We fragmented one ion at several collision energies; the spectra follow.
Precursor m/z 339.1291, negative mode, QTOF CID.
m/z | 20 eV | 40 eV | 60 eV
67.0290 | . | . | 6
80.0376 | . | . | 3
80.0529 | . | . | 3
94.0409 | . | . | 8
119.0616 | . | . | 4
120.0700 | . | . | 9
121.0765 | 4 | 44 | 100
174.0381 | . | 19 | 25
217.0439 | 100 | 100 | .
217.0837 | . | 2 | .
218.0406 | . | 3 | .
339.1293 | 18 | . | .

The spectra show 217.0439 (C11H9N2OS-) as the strongest signal at low energy, with 121.0765 (C7H9N2-) taking its place at high energy.
ADDUCT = [M-H]-
FORMULA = C18H20N4OS
SMILES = Cc1nc(-c2ccc(C(=O)NC(c3ncc[nH]3)C(C)C)cc2)cs1
